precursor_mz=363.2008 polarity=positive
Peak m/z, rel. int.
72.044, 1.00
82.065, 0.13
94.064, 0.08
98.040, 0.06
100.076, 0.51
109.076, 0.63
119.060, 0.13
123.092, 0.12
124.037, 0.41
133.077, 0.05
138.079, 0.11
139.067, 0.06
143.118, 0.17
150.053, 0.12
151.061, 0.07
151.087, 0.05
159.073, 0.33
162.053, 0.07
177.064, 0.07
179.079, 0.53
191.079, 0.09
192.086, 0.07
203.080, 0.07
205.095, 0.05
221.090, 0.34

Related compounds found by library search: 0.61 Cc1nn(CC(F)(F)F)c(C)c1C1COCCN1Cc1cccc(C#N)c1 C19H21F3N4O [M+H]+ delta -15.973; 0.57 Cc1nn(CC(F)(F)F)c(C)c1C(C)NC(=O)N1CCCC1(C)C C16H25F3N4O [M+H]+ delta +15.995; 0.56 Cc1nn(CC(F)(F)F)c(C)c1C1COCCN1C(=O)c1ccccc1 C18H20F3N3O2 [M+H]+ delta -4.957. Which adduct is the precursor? [M+H]+. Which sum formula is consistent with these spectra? C16H25F3N4O2. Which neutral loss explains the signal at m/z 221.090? C7H14N2O. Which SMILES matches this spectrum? CCN(CC)C(=O)N1CCOCC1c1c(C)nn(CC(F)(F)F)c1C. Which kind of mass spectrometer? Bruker timsTOF Pro 2. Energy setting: 60 eV. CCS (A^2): 178.6.
